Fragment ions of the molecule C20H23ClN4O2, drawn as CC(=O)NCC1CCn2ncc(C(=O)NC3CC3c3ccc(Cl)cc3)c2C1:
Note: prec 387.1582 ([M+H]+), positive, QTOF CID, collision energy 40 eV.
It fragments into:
145.0768	2	C9H9N2+
161.0717	24	C9H9N2O+
173.0724	4
174.0688	2
178.0981	3	C9H12N3O+
179.0825	5
202.0980	100	C11H12N3O+
220.1088	98	C11H14N3O2+
Collision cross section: 198.7
